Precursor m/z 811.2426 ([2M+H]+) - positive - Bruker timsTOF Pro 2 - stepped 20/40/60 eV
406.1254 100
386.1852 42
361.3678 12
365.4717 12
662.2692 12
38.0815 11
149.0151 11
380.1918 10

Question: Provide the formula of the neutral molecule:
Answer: C19H23N3O3S2
Question: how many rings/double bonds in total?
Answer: 10
Question: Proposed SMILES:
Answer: c1cccc(-c2scnc2C(=O)N2CCC(S(=O)(=O)N3CCCC3)CC2)c1
